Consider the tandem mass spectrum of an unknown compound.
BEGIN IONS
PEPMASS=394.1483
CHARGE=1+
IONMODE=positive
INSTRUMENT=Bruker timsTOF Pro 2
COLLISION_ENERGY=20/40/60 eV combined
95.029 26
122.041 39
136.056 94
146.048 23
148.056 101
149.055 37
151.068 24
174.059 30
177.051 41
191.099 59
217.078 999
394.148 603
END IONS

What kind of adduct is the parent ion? [M+H]+. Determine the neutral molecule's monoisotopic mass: 393.1401. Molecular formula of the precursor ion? C21H18F2N5O+. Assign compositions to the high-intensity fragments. 217.078 C12H10FN2O+. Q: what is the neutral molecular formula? C21H17F2N5O. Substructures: amide; benzene ring; pyrazole; aryl fluoride. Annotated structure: Cc1nn(-c2ccc(F)cc2)c(C)c1C(=O)Nc1cnn(-c2ccccc2F)c1. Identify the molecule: 1-(4-fluorophenyl)-N-[1-(2-fluorophenyl)-1H-pyrazol-4-yl]-3,5-dimethyl-1H-pyrazole-4-carboxamide.
